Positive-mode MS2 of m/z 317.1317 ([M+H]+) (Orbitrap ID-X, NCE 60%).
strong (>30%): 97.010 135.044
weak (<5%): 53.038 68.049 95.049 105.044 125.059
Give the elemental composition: C17H20N2O2S. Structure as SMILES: COc1ccc(C(=O)NC2CCN(Cc3ccsc3)C2)cc1. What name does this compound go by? 4-methoxy-N-{1-[(thiophen-3-yl)methyl]pyrrolidin-3-yl}benzamide.
